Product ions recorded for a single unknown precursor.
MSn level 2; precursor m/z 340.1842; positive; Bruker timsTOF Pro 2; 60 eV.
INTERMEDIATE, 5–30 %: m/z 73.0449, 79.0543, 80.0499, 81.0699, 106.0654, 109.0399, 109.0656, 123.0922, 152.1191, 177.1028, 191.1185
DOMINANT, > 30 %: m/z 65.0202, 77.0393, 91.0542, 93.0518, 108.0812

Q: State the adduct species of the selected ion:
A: [M+H]+
Q: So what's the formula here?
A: C17H23F2N3O2
Q: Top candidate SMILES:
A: C12(c3nnc(C4CC4)o3)CCCC1CN(C(=O)C(C)(C)C(F)F)C2
